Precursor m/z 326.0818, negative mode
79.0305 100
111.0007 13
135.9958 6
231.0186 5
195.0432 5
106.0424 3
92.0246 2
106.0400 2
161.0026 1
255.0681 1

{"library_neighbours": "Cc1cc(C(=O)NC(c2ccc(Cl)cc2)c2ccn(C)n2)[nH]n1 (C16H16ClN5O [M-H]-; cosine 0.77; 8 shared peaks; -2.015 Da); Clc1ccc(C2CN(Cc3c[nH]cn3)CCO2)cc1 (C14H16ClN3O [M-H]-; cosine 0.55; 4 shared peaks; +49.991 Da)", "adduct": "[M-H]-", "neutral_mass": "327.0887", "candidate_formulas": "C19H15F2NS (-0.8 ppm), C16H14ClN5O (+1.2 ppm), C15H14N5O2P (+1.7 ppm), C9H18F5N3S2 (+8.7 ppm); 71 CHNOPSFCl formulas within 10 ppm", "formula": "C16H14ClN5O", "precursor_ion": "C16H13ClN5O-", "smiles": "Cn1ccc(C(NC(=O)c2ccnnc2)c2ccc(Cl)cc2)n1", "instrument": "Bruker timsTOF Pro 2", "collision_energy": "40 eV", "ccs": "182.8"}
